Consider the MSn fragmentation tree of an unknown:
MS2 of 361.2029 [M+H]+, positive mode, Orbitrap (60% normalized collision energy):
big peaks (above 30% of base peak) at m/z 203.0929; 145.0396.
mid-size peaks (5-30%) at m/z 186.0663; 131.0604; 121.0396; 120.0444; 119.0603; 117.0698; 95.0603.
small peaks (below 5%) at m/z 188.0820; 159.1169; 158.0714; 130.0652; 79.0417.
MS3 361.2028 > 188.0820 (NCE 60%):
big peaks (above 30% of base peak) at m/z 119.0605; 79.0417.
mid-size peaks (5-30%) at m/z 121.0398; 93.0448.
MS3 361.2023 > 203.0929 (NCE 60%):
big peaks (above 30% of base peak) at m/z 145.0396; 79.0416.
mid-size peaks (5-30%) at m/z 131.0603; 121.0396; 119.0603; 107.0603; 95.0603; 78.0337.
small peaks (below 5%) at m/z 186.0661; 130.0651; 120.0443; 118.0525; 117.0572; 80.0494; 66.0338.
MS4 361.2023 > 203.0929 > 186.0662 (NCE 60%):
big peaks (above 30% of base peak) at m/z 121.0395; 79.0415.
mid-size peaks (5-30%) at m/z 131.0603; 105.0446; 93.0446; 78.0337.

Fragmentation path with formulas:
C22H25N4O+ -(C12H15N)-> C10H10N3O+
C22H25N4O+ -(C12H14)-> C10H11N4O+ -(H3N)-> C10H8N3O+
1. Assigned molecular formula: C22H24N4O
2. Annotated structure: Cc1c(C(=O)NC(C)c2ccc3c(c2)CCCC3)cnn1-c1ccncc1
